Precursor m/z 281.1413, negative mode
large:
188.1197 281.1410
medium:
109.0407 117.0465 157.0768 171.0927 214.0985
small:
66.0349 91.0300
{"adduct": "[M-H]-", "formula": "C16H18N4O", "fragments": "214.0985 C12H12N3O-, 188.1197 C11H14N3-, 171.0927 C11H11N2-, 117.0465 C7H5N2-, 109.0407 C5H5N2O-", "smiles": "CC(C)C(NC(=O)c1ccc[nH]1)c1nc2ccccc2[nH]1", "instrument": "Bruker timsTOF Pro 2", "collision_energy": "stepped 20/40/60 eV", "ccs": "168.9"}
